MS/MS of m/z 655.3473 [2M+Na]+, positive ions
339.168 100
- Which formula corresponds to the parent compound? C18H24N2O3
- Which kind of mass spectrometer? Bruker timsTOF Pro 2
- Which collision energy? 40 eV
- Collision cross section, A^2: 240.9
